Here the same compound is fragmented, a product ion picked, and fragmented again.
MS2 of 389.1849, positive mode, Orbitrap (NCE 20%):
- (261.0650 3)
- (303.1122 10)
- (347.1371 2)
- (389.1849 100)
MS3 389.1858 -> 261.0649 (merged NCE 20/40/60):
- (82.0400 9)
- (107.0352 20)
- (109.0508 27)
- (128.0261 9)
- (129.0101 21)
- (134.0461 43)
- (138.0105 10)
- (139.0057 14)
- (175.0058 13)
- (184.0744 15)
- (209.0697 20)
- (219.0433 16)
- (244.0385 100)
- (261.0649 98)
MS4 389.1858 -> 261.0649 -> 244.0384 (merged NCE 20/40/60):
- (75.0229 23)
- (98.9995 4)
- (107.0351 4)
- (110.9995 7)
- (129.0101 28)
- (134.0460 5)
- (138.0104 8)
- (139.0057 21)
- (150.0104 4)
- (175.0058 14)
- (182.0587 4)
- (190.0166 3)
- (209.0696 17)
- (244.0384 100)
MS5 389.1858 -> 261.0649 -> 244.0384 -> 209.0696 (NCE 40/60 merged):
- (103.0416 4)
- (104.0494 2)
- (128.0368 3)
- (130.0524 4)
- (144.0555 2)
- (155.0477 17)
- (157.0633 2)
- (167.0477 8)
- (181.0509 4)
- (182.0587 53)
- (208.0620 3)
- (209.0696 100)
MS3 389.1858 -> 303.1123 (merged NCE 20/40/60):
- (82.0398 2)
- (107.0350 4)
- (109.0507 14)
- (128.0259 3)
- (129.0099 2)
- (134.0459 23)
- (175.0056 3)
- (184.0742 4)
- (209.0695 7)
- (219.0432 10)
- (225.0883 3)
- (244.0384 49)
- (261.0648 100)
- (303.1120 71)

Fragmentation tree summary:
C19H26ClN6O+ -(C8H16O)-> C11H10ClN6+ -(H3N)-> C11H7ClN5+ -(Cl)-> C11H7N5+
C19H26ClN6O+ -(C5H10O)-> C14H16ClN6+
adduct	[M+H]+
formula	C19H25ClN6O
class	Imidazopyrimidines / Purines and purine derivatives
smiles	CC(C)C(CO)Nc1nc(Nc2cccc(Cl)c2)c2ncn(C(C)C)c2n1
name	purvalanol A
